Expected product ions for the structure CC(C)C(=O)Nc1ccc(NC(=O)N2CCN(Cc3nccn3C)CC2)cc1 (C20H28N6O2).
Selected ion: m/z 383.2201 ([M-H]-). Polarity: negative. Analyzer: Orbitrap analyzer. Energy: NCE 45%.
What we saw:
           m/z intensidad (%)     asignación
============================================
      203.0827            100    C11H11N2O2-
      133.0406             20       C7H5N2O-
      160.0767             14      C10H10NO-
      177.1033             10     C10H13N2O-
       41.9981              9           CNO-
      383.2228              5
